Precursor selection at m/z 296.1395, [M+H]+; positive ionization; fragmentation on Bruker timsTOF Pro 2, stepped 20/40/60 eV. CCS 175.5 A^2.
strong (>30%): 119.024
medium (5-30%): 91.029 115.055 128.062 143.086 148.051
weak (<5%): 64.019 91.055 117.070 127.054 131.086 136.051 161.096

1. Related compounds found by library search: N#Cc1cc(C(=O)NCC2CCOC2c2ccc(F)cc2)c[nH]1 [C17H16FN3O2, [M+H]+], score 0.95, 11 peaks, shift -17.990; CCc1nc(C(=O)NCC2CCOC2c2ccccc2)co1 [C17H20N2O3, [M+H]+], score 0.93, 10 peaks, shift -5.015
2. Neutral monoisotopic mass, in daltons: 295.1321
3. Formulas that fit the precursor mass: C17H17N3O2 (+0.5 ppm), C14H21ClF3N (+2.6 ppm), C9H21N5O4S (+2.7 ppm), C12H18ClN7 (+3.4 ppm); 24 CHNOPSFCl formulas within 10 ppm
4. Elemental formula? C17H17N3O2
5. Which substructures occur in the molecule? amide; nitrile; benzene ring
6. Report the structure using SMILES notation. N#Cc1cc(C(=O)NCC2CCOC2c2ccccc2)c[nH]1
7. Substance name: 5-cyano-N-{[(2R,3S)-2-phenyloxolan-3-yl]methyl}-1H-pyrrole-3-carboxamide
